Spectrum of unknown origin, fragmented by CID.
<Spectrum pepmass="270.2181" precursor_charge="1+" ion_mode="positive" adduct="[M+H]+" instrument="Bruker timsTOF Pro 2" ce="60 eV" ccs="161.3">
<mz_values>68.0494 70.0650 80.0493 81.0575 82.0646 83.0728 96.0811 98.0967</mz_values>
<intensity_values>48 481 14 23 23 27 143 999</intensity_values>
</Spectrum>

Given [M+H]+, one obtains M = 270.2181 - 1.0073 = 269.2108 Da.
10 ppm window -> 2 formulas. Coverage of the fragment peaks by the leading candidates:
C14H27N3O2 +1.8 ppm, 100%
C7H24FN9O +7.6 ppm, 1%
Result: C14H27N3O2 explains the most MS/MS signal at +1.8 ppm, RDBE 3.
Assigned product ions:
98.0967 C6H12N+, loss of C8H16N2O2
96.0811 C6H10N+, loss of C8H18N2O2
70.0650 C4H8N+, loss of C10H20N2O2
68.0494 C4H6N+, loss of C10H22N2O2
Which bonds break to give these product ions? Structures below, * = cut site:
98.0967 *C1CCCN(C)C1
96.0811 *C1CCCN(C)C1
Final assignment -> 2-hydroxy-2-methyl-1-[4-(1-methylpiperidin-3-yl)piperazin-1-yl]propan-1-one, C14H27N3O2, CN1CCCC(N2CCN(C(=O)C(C)(C)O)CC2)C1
